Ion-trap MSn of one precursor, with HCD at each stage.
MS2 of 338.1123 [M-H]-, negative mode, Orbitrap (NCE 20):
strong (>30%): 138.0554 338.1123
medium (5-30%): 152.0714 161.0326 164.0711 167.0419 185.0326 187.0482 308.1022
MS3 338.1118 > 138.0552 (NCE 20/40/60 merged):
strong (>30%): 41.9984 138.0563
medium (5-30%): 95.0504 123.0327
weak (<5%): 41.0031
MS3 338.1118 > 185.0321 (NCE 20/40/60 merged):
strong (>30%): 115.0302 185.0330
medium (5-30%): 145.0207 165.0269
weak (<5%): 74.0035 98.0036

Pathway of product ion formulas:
C16H15F3N3O2- -(C9H7F3N2)-> C7H8NO2-
C16H15F3N3O2- -(C8H11NO2)-> C8H4F3N2-
Question: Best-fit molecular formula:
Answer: C16H16F3N3O2
Question: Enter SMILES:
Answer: C(=O)(NC1CN(c2cc(C(F)(F)F)ccn2)C1)c1cc(C)oc1C
